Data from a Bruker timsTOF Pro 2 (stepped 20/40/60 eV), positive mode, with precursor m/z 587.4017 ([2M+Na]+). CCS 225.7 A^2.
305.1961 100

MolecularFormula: C14H26N4O2
